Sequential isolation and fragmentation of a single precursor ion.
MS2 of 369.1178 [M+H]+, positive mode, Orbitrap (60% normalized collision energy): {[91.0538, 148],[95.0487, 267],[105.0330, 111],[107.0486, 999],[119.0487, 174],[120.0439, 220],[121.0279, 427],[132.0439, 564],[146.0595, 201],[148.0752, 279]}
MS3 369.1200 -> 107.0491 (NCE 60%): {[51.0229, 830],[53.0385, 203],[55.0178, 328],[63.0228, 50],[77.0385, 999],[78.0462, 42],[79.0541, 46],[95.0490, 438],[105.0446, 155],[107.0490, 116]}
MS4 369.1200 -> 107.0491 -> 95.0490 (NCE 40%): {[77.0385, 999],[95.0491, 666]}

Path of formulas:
C18H17N4O5+ -(C11H10N4O4)-> C7H7O+ -(C)-> C6H7O+
Molecular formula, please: C18H16N4O5
Please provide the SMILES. O=C(Cn1nnc2ccccc2c1=O)NC(Cc1ccc(O)cc1)C(=O)O
